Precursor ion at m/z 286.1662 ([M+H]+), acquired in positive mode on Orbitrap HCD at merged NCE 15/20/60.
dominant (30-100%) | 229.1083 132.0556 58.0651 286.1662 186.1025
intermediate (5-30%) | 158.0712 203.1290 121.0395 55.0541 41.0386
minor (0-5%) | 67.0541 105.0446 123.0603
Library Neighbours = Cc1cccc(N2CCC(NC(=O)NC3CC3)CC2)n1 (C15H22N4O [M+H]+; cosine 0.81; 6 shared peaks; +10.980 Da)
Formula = C15H19N5O
Fragments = 229.1083 C12H13N4O+, 203.1290 C11H15N4+, 186.1025 C11H12N3+, 158.0712 C9H8N3+, 132.0556 C7H6N3+, 121.0395 C6H5N2O+, 58.0651 C3H8N+, 55.0541 C4H7+
Rdbe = 9
Smiles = N#Cc1ccc(N2CCC(NC(=O)NC3CC3)CC2)nc1
